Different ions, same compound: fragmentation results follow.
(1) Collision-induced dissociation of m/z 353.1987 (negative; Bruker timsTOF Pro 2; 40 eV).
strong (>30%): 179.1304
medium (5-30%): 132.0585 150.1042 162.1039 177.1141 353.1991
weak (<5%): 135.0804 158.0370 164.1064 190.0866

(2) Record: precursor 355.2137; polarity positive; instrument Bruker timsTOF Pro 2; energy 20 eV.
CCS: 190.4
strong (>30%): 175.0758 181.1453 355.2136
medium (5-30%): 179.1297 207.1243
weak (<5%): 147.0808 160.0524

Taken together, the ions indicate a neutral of 354.2060 from 353.1987 as [M-H]-; 354.2064 from 355.2137 as [M+H]+.
FORMULA: C20H26N4O2
FRAGMENTS: from the [M-H]- precursor, 179.1304 C9H15N4-; 177.1141 C9H13N4-; 162.1039 C9H12N3-; 150.1042 C8H12N3-; 132.0585 C7H6N3-
SMILES: C1(c2ccc(OC)cc2)CC1C(=O)N1CCC(c2n[nH]c(CC)n2)CC1
